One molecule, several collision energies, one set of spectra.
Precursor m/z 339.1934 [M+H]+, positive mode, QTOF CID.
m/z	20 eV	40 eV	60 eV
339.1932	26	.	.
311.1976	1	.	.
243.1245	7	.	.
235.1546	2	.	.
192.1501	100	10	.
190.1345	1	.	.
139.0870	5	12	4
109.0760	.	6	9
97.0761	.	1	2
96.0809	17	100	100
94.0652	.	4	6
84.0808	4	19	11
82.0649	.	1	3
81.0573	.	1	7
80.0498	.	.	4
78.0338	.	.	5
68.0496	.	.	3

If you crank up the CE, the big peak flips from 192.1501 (C11H18N3+) to 96.0809 (C6H10N+).
1. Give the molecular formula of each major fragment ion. 192.1501 C11H18N3+; 96.0809 C6H10N+; 84.0808 C5H10N+
2. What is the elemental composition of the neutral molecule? C18H22N6O
3. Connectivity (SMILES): Cc1cc(C)n(CC2CCCN2Cc2nc(-c3ccccn3)no2)n1
